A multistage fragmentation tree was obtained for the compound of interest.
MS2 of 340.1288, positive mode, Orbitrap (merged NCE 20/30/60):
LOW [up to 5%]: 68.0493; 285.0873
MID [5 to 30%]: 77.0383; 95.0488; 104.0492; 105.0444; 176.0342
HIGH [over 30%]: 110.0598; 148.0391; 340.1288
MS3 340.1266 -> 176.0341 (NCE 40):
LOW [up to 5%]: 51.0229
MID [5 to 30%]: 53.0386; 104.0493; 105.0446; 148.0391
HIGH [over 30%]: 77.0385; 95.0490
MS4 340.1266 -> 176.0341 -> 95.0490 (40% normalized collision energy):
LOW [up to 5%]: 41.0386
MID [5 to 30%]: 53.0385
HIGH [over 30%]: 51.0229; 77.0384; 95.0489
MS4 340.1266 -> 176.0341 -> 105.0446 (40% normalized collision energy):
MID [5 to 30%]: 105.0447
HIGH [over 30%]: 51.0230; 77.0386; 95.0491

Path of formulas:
C18H18N3O4+ -(C9H12N2O)-> C9H6NO3+
What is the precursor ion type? [M+H]+. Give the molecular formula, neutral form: C18H17N3O4. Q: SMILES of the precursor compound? Cc1cc(OC2CN(C(=O)Cn3c(=O)oc4ccccc43)C2)ccn1.
